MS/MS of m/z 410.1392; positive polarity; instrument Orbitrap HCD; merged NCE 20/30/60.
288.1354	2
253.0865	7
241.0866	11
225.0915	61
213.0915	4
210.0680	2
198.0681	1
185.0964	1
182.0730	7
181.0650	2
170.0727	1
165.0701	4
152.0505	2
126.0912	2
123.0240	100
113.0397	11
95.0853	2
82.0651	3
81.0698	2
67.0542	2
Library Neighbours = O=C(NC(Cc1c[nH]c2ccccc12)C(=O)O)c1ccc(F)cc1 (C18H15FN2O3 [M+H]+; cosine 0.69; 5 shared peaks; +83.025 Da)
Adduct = [M+H]+
Neutral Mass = 409.1326
Formula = C23H20FNO5
Fragments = 253.0865 C16H13O3+; 225.0915 C15H13O2+; 213.0915 C14H13O2+; 182.0730 C13H10O+; 165.0701 C13H9+; 123.0240 C7H4FO+
Smiles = COc1ccc2cc(OCC3(C(=O)O)CN(C(=O)c4ccc(F)cc4)C3)ccc2c1
